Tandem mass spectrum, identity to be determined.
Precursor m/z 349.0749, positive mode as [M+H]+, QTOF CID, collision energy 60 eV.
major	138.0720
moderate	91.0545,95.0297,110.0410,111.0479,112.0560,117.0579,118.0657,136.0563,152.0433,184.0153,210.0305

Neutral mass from [M+H]+: 349.0749 - 1.0073 = 348.0676 Da.
10 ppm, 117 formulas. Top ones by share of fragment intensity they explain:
C15H16ClF3N2S +0.4 ppm, 100%
C12H11F3N4O5 -1.5 ppm, 100%
C15H10F2N4O4 +1.8 ppm, 100%
C13H12F4N4OS +2.4 ppm, 100%
C13H12F4N4OS and C12H11F3N4O5 explain the fragments about equally well. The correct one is C13H12F4N4OS (+2.4 ppm, RDBE 8).
Interpretation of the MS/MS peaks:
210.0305 C6H7F3N3S+, loss of C7H6FNO
184.0153 C4H5F3N3S+, loss of C9H8FNO
152.0433 C4H5F3N3+, loss of C9H8FNOS
112.0560 C6H7FN+, loss of C7H6F3N3OS
The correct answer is N-(3-fluorophenyl)-2-{[4-(2,2,2-trifluoroethyl)-4H-1,2,4-triazol-3-yl]sulfanyl}propanamide, C13H12F4N4OS, SMILES CC(Sc1nncn1CC(F)(F)F)C(=O)Nc1cccc(F)c1.
